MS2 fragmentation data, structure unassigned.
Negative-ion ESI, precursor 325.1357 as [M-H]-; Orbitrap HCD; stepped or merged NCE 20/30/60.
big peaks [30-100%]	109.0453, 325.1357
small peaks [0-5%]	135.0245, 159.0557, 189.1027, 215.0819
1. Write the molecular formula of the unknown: C19H19FN2O2
2. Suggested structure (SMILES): O=C(Cc1ccc(F)cc1)Nc1ccc(N2CCCCC2=O)cc1
